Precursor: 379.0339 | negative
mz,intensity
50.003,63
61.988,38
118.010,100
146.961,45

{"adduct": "[M+Cl]-", "candidate_formulas": "C14H14F2N2O4S (+0.8 ppm), C9H9F5N6O3 (-3.3 ppm), C12H19F2O5PS (-4.0 ppm); 63 CHNOPSFCl formulas within 5 ppm", "formula": "C14H14F2N2O4S", "fragments": "50.003 C3N-", "smiles": "O=S(=O)(NCc1cc(C(F)F)on1)c1ccc2c(c1)CCCO2", "instrument": "Orbitrap ID-X", "collision_energy": "60% (normalized)"}
